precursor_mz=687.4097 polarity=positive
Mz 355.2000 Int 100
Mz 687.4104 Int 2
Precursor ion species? [2M+Na]+
Which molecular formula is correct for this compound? C19H28N2O3
Formula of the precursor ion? C38H56N4NaO6+
Double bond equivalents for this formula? 7
MS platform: Bruker timsTOF Pro 2
CE: 20 eV
Collision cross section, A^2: 263.6
